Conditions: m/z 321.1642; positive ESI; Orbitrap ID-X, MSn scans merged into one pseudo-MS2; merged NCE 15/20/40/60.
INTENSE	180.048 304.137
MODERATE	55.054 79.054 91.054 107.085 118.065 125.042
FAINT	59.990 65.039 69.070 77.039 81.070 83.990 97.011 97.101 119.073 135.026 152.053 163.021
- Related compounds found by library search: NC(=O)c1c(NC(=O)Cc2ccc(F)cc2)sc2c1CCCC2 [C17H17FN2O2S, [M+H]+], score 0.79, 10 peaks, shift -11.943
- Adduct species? [M+H]+
- Formula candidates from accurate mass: C15H29O3PS (-1.8 ppm), C17H24N2O2S (+3.4 ppm), C13H24N2O7 (-4.5 ppm), C9H20F4N6O2 (-4.6 ppm); 16 CHNOPSFCl formulas within 5 ppm
- What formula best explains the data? C17H24N2O2S
- Please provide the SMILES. NC(=O)c1c(NC(=O)CCC2CCCC2)sc2c1CCCC2
- Name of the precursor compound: 2-[(3-cyclopentylpropanoyl)amino]-4,5,6,7-tetrahydro-1-benzothiophene-3-carboxamide
